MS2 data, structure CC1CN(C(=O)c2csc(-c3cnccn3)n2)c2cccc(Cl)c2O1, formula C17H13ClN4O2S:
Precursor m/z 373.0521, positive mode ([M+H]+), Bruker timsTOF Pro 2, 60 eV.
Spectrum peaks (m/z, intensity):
[
79.029(18) (C4H3N2+)
83.990(3) (C3H2NS+)
103.030(3)
107.991(3)
118.040(8)
123.002(40) (C5H3N2S+)
135.002(32) (C6H3N2S+)
136.001(3)
162.013(100) (C7H4N3S+)
190.010(77)
]
